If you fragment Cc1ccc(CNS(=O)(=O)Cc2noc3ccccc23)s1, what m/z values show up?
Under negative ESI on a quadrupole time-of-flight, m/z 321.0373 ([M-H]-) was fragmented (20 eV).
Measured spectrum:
strong (>30%): 229.0693 257.0759
medium (5-30%): 93.0342 118.0297 118.0429 134.0620 148.0404 321.0365
